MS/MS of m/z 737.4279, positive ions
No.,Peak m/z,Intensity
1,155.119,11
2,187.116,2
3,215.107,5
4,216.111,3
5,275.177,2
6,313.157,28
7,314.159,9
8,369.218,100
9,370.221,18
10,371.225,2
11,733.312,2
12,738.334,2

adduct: [2M+H]+
formula: C22H28N2O3
smiles: Cc1noc(C)c1C(C)CNC(=O)C1CC12CC(C)(C)Oc1ccccc12
instrument: Bruker timsTOF Pro 2
collision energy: 40 eV
ccs: 254.2
